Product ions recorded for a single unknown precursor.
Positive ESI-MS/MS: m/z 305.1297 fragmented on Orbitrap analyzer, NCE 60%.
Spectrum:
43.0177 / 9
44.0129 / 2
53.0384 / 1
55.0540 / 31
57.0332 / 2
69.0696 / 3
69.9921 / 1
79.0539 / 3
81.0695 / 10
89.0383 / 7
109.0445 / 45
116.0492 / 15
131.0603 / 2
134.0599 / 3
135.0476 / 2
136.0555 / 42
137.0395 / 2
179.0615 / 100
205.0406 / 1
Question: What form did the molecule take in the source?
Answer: [M+H]+
Question: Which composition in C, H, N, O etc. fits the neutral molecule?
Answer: C16H17FN2O3
Question: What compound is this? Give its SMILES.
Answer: CC1CC(C(=O)Nc2nc(-c3ccccc3F)co2)CCO1
